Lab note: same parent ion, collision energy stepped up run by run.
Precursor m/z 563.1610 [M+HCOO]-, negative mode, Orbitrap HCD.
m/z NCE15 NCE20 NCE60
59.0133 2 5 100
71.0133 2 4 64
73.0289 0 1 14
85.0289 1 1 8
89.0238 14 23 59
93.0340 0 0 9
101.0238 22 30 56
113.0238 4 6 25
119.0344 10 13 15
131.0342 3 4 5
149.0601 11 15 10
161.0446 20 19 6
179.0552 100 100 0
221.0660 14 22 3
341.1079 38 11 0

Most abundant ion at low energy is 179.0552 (C6H11O6-); at high energy it is 59.0133 (C2H3O2-).
{"formula": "C22H30O14", "np_class": "Terpenoids; Monoterpenoids; Secoiridoid monoterpenoids", "smiles": "C=CC1C2=CCOC(=O)C2=COC1OC1OC(COC2OC(CO)C(O)C(O)C2O)C(O)C(O)C1O", "name": "6'-O-beta-D-Glucosylgentiopicroside", "main_family": "Gentianaceae"}
